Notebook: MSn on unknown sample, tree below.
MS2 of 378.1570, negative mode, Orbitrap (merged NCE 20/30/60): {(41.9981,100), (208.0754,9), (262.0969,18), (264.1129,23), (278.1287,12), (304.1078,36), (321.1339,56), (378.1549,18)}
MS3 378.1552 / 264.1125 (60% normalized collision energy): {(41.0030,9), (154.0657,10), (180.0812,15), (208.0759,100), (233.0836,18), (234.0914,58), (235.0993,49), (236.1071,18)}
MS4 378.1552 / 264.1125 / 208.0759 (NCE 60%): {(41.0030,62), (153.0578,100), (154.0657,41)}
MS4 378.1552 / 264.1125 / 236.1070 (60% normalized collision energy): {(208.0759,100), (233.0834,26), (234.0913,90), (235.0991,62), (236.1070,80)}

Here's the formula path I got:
C20H20N5O3-, minus C4H6N2O2 gives C16H14N3O-, minus C2H4N2 gives C14H10NO-
C20H20N5O3-, minus C4H6N2O2 gives C16H14N3O-, minus N2 gives C16H14NO-
Adduct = [M-H]-
Formula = C20H21N5O3
Smiles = CNC(=O)NC(=O)Cn1c2c(c(=O)n3nc(-c4cccc(C)c4)cc13)CCC2
